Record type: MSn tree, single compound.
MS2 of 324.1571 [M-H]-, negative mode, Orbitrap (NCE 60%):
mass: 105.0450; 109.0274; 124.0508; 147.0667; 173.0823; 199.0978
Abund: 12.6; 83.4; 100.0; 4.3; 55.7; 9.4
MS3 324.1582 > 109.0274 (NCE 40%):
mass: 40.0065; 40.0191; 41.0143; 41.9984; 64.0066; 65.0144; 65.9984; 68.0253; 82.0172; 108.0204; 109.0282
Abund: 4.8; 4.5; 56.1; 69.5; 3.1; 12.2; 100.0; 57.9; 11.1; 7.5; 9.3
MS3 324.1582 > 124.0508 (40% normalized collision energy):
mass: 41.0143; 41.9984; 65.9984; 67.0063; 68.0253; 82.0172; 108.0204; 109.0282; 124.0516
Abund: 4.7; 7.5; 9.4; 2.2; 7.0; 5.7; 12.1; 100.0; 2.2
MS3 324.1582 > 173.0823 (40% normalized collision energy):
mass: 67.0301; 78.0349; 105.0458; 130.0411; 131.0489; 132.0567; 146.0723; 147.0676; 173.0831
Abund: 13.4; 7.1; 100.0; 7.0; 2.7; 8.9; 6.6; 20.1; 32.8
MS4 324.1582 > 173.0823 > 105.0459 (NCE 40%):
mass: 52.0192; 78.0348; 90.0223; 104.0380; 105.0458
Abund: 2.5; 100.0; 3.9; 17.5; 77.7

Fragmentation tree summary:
C16H18N7O- -(C11H12N4)-> C5H6N3O-
C16H18N7O- -(C7H9N3O)-> C9H9N4- -(C3H4N2)-> C6H5N2-
Formula: C16H19N7O
Smiles: COc1cc(N2CCN(c3ncnc4cc(C)[nH]c34)CC2)ncn1
